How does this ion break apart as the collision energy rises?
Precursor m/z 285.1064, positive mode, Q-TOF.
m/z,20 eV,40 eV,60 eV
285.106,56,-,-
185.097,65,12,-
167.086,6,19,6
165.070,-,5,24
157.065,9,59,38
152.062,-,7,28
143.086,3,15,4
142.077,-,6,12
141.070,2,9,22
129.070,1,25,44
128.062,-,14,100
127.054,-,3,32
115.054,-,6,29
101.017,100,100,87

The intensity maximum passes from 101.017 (C3H5N2S+) at low energy to 128.062 (C10H8+) at high energy.
What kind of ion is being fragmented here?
[M+H]+
Label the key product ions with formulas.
185.097 C13H13O+; 167.086 C13H11+; 165.070 C13H9+; 157.065 C11H9O+; 152.062 C12H8+; 143.086 C11H11+; 142.077 C11H10+; 141.070 C11H9+
Composition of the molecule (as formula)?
C16H16N2OS
Best-matching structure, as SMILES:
O=C(Nc1nccs1)C1CC12CCCc1ccccc12
